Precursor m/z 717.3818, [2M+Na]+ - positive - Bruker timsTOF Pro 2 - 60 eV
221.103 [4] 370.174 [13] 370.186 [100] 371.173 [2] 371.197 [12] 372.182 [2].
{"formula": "C17H25N5O3", "smiles": "COc1ccnc(N2CCN(C(=O)C(C)(NC(C)=O)C3CC3)CC2)n1"}
